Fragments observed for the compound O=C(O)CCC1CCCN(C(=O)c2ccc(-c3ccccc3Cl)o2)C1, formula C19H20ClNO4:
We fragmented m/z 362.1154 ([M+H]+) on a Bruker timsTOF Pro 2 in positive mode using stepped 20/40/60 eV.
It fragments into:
+++ (> 30 %):
149.016 [C9H6Cl+] / 205.006 [C11H6ClO2+]
++ (5–30 %):
344.106 [C19H19ClNO3+] / 362.116 [C19H21ClNO4+]
CCS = 183.9
